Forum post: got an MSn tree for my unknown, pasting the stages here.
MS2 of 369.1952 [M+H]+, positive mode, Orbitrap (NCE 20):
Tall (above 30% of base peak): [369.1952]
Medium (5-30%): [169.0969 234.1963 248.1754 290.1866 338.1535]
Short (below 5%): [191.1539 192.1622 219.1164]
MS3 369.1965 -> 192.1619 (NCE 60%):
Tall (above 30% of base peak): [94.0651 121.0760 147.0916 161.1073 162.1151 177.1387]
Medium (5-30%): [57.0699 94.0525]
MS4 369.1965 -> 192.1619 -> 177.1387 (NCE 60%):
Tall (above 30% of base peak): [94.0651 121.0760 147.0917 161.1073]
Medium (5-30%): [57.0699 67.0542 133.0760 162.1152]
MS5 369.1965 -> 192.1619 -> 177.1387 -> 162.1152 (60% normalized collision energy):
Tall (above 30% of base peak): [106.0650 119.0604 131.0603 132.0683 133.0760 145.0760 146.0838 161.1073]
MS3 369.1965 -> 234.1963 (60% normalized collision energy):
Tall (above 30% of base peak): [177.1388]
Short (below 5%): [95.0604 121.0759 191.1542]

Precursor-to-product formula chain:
C17H29N4O3S+ -(C3H5NO3S)-> C14H24N3+
{"formula": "C17H28N4O3S", "smiles": "CN=S1(=O)CCC2(CC1)CN(C(=O)c1nc[nH]c1C(C)(C)C)CCO2"}
